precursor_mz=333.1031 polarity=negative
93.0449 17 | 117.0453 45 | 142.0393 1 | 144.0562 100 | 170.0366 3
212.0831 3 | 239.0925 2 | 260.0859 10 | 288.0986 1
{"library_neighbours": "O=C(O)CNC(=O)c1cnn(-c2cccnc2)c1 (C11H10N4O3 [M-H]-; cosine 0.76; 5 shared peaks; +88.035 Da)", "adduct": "[M+HCOO]-", "formula": "C14H16N4OS", "smiles": "CSC1(CNC(=O)c2cnn(-c3cccnc3)c2)CC1", "instrument": "Bruker timsTOF Pro 2", "collision_energy": "40 eV", "ccs": "177.7"}
